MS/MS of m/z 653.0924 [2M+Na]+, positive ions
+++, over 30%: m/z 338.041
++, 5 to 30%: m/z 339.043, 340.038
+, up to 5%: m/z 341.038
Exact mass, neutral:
315.0511
Best-fit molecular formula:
C12H14FN3O2S2
Formula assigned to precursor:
C24H28F2N6NaO4S4+
MS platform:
Bruker timsTOF Pro 2
CE:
stepped 20/40/60 eV
CCS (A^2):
247.7
